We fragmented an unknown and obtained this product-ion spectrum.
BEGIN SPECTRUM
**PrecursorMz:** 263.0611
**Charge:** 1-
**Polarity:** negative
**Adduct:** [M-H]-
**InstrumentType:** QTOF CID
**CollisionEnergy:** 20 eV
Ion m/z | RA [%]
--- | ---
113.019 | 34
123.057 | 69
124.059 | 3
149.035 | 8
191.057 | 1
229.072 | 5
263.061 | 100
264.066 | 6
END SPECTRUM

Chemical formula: C11H12N4O2S
What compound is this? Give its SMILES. Cc1cnc(NC(=O)c2c(C)c(C)n[nH]c2=O)s1
